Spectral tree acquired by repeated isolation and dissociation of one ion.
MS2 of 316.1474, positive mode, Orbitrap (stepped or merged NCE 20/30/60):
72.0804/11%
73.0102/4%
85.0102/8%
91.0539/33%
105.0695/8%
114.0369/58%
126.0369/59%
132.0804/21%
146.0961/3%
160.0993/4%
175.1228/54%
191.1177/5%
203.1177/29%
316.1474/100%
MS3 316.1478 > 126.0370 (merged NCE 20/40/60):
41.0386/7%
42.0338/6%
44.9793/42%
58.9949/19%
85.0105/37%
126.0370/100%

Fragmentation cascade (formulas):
C17H22N3OS+ -(C11H14N2O)-> C6H8NS+
ADDUCT	[M+H]+
FORMULA	C17H21N3OS
SMILES	Cc1nc(C)c(CN2CCN(Cc3ccccc3)C(=O)C2)s1
